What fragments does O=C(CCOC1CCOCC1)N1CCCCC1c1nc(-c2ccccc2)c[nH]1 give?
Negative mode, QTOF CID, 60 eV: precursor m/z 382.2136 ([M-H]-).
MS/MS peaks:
70.0296,390 / 101.0632,147 / 156.0699,70 / 157.0767,114 / 169.0724,25 / 169.0763,67 / 182.0842,61 / 193.0755,65 / 194.0809,73 / 209.1082,999 / 226.1301,55 / 226.1339,345 / 226.1403,148 / 280.1520,46
Collision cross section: 194.6
